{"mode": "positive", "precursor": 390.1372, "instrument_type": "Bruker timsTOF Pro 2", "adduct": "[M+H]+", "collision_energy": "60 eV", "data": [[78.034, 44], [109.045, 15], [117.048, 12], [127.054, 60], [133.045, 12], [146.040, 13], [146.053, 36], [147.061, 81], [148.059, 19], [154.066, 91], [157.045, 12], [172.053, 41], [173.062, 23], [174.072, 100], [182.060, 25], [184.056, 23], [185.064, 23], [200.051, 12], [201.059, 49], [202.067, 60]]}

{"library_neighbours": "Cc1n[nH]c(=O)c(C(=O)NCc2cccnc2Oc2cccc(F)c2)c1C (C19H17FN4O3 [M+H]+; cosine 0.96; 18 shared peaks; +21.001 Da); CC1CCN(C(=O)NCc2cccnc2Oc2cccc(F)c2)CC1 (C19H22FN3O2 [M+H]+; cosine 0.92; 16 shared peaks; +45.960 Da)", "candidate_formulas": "C16H19F4N5S (+0.5 ppm), C13H20F5N5OS (-2.4 ppm), C21H16FN5O2 (+2.9 ppm), C10H18F3N7O6 (+7.3 ppm), C12H23F3N5O2PS (+9.5 ppm); 116 CHNOPSFCl formulas within 10 ppm", "formula": "C21H16FN5O2", "rdbe": "16", "smiles": "O=C(NCc1cccnc1Oc1cccc(F)c1)c1cnn(-c2ccccc2)n1", "name": "N-{[2-(3-fluorophenoxy)pyridin-3-yl]methyl}-2-phenyl-2H-1,2,3-triazole-4-carboxamide"}
